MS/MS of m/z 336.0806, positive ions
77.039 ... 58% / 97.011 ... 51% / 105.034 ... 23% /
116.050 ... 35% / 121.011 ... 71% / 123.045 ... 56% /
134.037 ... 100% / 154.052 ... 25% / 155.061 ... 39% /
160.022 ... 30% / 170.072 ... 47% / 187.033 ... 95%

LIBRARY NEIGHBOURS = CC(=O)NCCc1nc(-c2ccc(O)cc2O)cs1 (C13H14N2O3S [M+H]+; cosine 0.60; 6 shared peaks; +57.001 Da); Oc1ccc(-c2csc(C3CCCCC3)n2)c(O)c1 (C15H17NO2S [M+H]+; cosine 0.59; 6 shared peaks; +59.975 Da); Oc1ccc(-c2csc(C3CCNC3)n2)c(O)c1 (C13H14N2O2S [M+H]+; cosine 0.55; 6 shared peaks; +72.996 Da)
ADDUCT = [M+H]+
CANDIDATE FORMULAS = C18H13N3O2S (+1.4 ppm), C9H19ClFN3O5S (+4.6 ppm), C15H15Cl2N5 (+8.6 ppm); 88 CHNOPSFCl formulas within 10 ppm
FORMULA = C18H13N3O2S
PRECURSOR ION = C18H14N3O2S+
FRAGMENTS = 160.022 C9H6NS+, 77.039 C6H5+
SMILES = Oc1ccc(-c2csc(-c3cnn(-c4ccccc4)c3)n2)c(O)c1
INSTRUMENT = Bruker timsTOF Pro 2
COLLISION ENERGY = 60 eV
CCS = 182.1
